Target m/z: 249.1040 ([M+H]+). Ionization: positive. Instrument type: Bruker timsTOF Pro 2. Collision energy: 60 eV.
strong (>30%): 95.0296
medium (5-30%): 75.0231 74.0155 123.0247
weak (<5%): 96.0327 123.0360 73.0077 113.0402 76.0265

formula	C13H13FN2O2
smiles	c1ccc(F)cc1C(=O)N(C)Cc1cc(C)on1
